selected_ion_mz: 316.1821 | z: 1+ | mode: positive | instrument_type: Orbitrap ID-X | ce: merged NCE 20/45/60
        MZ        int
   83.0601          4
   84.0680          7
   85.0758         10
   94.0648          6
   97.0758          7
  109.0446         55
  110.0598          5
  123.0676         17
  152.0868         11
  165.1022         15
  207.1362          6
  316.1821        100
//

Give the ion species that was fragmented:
[M+H]+
Give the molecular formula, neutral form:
C18H22FN3O
Which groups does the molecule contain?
tertiary amine, benzene ring, pyridine, piperazine, aryl fluoride
SMILES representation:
Cn1ccc(CN2CCN(Cc3cccc(F)c3)CC2)cc1=O
